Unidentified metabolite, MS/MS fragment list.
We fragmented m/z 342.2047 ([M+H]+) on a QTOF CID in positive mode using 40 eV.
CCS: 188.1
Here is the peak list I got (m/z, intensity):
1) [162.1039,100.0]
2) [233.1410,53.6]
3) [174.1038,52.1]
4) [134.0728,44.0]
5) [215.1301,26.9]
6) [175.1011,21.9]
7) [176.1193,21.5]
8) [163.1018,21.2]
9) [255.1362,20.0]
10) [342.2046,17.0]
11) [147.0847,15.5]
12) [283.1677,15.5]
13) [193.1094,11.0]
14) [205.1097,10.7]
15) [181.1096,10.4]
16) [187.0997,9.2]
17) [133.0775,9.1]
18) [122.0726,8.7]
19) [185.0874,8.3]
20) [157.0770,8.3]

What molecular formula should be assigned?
C17H23N7O
Elucidated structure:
CNC(=O)c1nc(C)c(C)c(N2CCC(Nc3ncc(C)cn3)C2)n1
